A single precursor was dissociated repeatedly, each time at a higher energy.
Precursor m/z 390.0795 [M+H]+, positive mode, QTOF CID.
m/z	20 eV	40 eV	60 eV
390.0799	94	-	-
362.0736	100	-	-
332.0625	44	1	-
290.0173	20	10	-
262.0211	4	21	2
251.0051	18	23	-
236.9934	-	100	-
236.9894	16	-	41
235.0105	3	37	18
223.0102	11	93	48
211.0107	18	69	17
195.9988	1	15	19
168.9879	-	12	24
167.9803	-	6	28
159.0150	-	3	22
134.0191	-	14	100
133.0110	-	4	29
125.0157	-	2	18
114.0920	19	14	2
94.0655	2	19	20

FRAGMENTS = 236.9894 C10H6ClN2OS+, 211.0107 C9H8ClN2S+, 195.9988 C9H7ClNS+, 159.0150 C9H5NS+, 125.0157 C7H6Cl+
FORMULA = C17H16ClN5O2S
SMILES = CC1(Cn2cc(C(=O)Nc3nc(-c4ccccc4Cl)cs3)nn2)COC1
